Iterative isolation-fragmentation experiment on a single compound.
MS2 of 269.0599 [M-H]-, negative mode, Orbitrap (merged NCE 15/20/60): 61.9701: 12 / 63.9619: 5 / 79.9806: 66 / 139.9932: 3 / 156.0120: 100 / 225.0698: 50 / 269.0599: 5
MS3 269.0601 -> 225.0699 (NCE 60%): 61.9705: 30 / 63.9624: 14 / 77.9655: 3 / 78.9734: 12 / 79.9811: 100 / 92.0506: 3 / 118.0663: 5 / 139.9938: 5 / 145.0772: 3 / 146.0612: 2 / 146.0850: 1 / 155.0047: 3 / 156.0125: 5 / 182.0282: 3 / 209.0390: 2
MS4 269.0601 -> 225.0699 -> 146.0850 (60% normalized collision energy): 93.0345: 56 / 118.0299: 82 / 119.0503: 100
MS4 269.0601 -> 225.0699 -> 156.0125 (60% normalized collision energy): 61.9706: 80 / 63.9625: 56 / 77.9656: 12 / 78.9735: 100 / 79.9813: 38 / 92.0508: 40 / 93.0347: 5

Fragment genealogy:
C11H13N2O4S- -(CO2)-> C10H13N2O2S- -(C4H7N)-> C6H6NO2S-
1. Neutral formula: C11H14N2O4S
2. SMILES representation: O=C(O)c1cc(S(N)(=O)=O)ccc1N(C)CC=C
